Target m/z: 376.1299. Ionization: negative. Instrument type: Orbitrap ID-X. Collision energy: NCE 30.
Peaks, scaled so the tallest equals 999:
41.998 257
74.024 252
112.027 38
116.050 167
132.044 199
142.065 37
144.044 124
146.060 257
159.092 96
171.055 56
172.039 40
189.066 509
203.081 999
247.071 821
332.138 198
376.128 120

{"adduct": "[M-H]-", "neutral_mass": "377.1376", "diagnostic_ions": "74.024 = glycinate; 41.998 = cyanate", "formula": "C21H19N3O4", "rdbe": "14", "groups": "carboxylic acid, amide, lactam, benzene ring, indole", "smiles": "O=C(CN1Cc2ccccc2C1=O)NC(Cc1c[nH]c2ccccc12)C(=O)O"}
